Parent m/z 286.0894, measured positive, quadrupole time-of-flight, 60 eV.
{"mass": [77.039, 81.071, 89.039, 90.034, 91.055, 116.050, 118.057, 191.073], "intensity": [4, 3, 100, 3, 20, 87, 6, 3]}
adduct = [M+H]+
candidate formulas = C16H15NO2S (-0.8 ppm), C8H17ClFN5OS (-1.8 ppm), C11H18F3NS2 (-4.0 ppm), C13H16FNO3S (-4.8 ppm), C12H11N7S (+8.6 ppm); 32 CHNOPSFCl formulas within 10 ppm
formula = C16H15NO2S
fragments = 116.050 C8H6N+; 91.055 C7H7+; 89.039 C7H5+; 77.039 C6H5+
smiles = Cc1ccc(C)c(S(=O)(=O)Cc2ccc(C#N)cc2)c1
name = 4-[(2,5-dimethylbenzenesulfonyl)methyl]benzonitrile
